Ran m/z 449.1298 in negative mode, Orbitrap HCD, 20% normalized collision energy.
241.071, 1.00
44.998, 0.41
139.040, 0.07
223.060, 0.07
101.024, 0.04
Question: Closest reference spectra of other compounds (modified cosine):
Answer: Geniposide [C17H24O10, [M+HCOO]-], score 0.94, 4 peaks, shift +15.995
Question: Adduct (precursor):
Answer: [M+HCOO]-
Question: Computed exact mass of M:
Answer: 404.1319
Question: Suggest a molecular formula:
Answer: C17H24O11
Question: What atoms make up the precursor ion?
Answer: C18H25O13-
Question: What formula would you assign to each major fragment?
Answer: 241.071 C11H13O6-; 223.060 C11H11O5-; 139.040 C7H7O3-; 101.024 C4H5O3-; 44.998 CHO2-
Question: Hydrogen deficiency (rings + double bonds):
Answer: 6
Question: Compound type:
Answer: Lipids and lipid-like molecules > Prenol lipids > Terpene glycosides
Question: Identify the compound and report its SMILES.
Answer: COC(=O)C1=COC(OC2OC(CO)C(O)C(O)C2O)C2C(C)CC(=O)C12O
Question: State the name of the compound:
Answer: Hastatoside
